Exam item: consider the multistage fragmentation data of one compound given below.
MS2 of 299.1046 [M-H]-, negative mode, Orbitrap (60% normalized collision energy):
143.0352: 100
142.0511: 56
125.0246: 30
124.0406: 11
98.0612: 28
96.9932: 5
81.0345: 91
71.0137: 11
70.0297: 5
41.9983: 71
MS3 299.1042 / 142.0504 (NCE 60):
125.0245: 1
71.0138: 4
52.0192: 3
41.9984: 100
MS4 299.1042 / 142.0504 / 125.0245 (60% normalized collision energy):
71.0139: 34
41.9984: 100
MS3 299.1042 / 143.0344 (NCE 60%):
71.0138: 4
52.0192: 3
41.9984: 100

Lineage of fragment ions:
C16H15N2O4-, minus C10H7NO gives C6H8NO3-, minus H3N gives C6H5O3-
What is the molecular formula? C16H16N2O4. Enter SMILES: O=C(O)C1CCC1C(=O)NCc1c[nH]c(=O)c2ccccc12.
